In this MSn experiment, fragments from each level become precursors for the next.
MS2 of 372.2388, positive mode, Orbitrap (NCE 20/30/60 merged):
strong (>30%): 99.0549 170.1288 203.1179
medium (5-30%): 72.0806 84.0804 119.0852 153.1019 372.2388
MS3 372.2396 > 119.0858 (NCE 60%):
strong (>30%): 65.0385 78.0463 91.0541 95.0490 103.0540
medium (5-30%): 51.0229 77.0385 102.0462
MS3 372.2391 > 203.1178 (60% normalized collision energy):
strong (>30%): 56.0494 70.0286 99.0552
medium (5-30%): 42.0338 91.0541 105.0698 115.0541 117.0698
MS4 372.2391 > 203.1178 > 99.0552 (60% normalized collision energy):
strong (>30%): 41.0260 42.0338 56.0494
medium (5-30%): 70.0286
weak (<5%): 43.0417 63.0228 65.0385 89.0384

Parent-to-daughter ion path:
C20H30N5O2+ -(C11H19N5O2)-> C9H11+
C20H30N5O2+ -(C8H15N3O)-> C12H15N2O+ -(C8H8)-> C4H7N2O+
- Adduct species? [M+H]+
- Deduce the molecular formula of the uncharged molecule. C20H29N5O2
- Putative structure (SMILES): O=C(NCCN1CCc2ccccc2C1)N1CCC(N2CCNC2=O)CC1
